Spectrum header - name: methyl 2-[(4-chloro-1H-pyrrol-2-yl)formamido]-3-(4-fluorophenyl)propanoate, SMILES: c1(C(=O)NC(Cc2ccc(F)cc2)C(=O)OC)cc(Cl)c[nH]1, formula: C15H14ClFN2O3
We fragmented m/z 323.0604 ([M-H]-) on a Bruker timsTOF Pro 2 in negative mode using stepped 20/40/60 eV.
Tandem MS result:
98.9887 : 0.23
99.9965 : 0.21 (C4H3ClN-)
124.9911 : 0.05 (C5H2ClN2-)
126.9835 : 0.21
134.0409 : 0.03 (C8H5FN-)
136.0567 : 0.06 (C8H7FN-)
137.9988 : 0.10
143.0019 : 0.18 (C5H4ClN2O-)
155.0014 : 0.09 (C6H4ClN2O-)
181.9887 : 0.73 (C7H3ClN2O2-)
214.0142 : 0.06 (C8H7ClN2O3-)
247.0447 : 0.22 (C13H9ClFN2-)
248.0291 : 0.04 (C13H8ClFNO-)
263.0390 : 0.06 (C13H9ClFN2O-)
291.0345 : 1.00 (C14H9ClFN2O2-)
323.0614 : 0.23 (C15H13ClFN2O3-)
Collision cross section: 175.1
